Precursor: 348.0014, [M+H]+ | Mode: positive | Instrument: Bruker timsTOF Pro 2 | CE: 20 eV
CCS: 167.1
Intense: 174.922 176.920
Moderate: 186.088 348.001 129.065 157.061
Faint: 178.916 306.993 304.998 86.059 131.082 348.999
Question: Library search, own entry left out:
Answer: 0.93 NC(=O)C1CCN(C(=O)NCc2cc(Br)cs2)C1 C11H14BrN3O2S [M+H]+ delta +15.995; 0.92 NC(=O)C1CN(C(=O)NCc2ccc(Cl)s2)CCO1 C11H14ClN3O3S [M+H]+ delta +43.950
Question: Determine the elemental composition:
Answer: C11H14BrN3O3S
Question: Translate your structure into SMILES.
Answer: NC(=O)C1CN(C(=O)NCc2cc(Br)cs2)CCO1
